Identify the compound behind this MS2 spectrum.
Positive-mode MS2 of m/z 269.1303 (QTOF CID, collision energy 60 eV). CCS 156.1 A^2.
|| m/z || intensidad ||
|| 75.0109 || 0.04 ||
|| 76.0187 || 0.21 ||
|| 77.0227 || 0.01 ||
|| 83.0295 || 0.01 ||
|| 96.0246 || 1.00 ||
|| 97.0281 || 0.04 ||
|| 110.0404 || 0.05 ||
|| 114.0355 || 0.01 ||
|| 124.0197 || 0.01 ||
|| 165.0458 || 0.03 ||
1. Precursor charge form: [M+H]+
2. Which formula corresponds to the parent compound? C13H17FN2O3
3. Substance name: 5-fluoro-2-[(2S,4S)-4-methoxy-2-(methoxymethyl)pyrrolidine-1-carbonyl]pyridine
4. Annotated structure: COCC1CC(OC)CN1C(=O)c1ccc(F)cn1
